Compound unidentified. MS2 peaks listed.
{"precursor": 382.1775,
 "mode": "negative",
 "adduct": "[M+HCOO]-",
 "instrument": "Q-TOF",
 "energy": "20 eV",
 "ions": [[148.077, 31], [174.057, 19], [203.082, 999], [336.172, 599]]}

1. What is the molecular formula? C20H23N3O2
2. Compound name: N-{2-[3-(methylcarbamoyl)phenyl]ethyl}-1,2,3,4-tetrahydroisoquinoline-2-carboxamide
3. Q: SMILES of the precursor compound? CNC(=O)c1cccc(CCNC(=O)N2CCc3ccccc3C2)c1
